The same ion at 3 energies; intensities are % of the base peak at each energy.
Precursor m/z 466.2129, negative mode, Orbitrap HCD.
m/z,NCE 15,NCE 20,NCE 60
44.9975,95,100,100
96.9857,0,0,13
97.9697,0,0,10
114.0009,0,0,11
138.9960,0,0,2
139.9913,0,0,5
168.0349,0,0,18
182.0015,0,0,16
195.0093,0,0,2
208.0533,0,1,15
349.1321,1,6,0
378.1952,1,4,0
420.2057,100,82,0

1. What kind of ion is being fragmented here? [M+HCOO]-
2. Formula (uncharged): C20H31N5O3S
3. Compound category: Organonitrogen compounds / N-arylamides
4. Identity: N-BUTYL-1-[4-ACETAMIDO-5-(PYRROLIDINE-1-CARBONYL)-1,3-THIAZOL-2-YL]PIPERIDINE-4-CARBOXAMIDE
5. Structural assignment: CCCCNC(=O)C1CCN(c2nc(NC(C)=O)c(C(=O)N3CCCC3)s2)CC1
